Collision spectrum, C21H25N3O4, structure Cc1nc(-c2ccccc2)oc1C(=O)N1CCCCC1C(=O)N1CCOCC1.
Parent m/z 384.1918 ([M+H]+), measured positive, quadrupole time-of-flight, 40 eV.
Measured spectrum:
mass	Abund
84.081	3
104.050	2
105.034	6
114.056	5
130.066	15
158.061	33
160.076	7
186.056	100
197.129	3
225.124	5
269.129	17
